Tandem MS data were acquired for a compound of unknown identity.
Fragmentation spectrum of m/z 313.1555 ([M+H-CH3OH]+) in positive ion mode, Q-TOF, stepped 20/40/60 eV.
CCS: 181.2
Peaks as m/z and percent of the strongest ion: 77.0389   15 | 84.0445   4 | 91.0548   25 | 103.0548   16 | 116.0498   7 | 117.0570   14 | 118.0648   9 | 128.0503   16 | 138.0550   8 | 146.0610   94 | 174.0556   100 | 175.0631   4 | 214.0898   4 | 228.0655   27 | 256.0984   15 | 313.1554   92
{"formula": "C19H24N2O4", "groups": "ester; amide; methoxy; benzene ring", "smiles": "c1(C(=O)OC)cc(NC(=O)C2(C(=O)NC3CC3)CCC2)cc(C)c1C"}
